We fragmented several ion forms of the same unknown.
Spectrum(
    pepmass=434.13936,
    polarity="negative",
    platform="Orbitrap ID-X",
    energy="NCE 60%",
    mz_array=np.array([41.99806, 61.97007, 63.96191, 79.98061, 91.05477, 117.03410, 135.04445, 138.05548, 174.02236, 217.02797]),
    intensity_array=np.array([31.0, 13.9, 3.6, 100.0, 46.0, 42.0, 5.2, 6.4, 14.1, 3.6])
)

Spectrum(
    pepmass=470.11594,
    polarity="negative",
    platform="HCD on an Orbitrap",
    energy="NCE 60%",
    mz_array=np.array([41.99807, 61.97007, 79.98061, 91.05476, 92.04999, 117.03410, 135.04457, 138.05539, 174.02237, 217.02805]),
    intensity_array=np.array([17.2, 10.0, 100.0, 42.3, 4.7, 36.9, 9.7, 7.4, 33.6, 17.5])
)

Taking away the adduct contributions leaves 435.1466 from 434.13936 as [M-H]-, 435.1465 from 470.11594 as [M+Cl]-.
{"formula": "C20H25N3O6S", "fragments": "from the [M-H]- precursor, 174.02236 C6H8NO3S-; 117.03410 C8H5O-; 91.05477 C7H7-; 79.98061 H2NO2S-; 41.99806 CNO-", "smiles": "Cc1oc(C)c(S(N)(=O)=O)c1C(=O)NCC(C(=O)N1CCOCC1)c1ccccc1"}
